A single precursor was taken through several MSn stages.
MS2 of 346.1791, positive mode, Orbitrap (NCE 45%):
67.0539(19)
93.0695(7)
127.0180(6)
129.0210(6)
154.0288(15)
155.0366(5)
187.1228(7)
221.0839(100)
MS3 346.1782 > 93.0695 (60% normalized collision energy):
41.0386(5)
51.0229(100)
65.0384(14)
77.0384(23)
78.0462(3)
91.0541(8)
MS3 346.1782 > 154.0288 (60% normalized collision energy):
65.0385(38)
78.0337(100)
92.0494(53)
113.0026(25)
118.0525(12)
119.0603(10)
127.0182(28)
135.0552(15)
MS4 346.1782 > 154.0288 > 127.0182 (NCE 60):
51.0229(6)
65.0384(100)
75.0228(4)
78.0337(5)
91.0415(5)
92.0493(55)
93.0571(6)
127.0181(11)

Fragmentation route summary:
C18H25ClN5+ -(C11H16ClN5)-> C7H9+
C18H25ClN5+ -(C11H18N3)-> C7H7ClN2+ -(CHN)-> C6H6ClN+
{"adduct": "[M+H]+", "formula": "C18H24ClN5", "smiles": "CC(C)(C)c1cn(C2CC3CCC(C2)N3c2ccncc2Cl)nn1"}
